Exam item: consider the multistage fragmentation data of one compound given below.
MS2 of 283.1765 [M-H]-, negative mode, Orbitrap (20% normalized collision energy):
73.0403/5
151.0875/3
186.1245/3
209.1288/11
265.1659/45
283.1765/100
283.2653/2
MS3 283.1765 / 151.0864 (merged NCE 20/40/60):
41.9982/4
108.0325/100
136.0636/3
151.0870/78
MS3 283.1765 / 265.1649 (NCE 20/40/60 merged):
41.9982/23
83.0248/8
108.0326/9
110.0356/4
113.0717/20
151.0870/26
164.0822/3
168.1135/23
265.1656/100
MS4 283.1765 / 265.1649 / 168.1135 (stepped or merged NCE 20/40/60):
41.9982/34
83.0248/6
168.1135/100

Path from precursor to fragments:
C13H23N4O3-, minus H2O gives C13H21N4O2-, minus C5H7NO gives C8H14N3O-
1. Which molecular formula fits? C13H24N4O3
2. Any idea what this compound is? Melanostatin
3. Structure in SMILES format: CC(C)CC(NC(=O)C1CCCN1)C(=O)NCC(N)=O
4. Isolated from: Streptomyces clavifer
